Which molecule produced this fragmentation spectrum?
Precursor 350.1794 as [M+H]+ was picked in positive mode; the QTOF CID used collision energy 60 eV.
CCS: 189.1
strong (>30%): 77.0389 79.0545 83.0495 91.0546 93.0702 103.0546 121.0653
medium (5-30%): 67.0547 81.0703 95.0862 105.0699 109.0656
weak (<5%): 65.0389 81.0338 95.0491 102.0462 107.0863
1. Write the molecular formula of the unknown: C19H27NO3S
2. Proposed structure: CC(NC1C2CCOC2C12CCCC2)c1ccc(S(C)(=O)=O)cc1
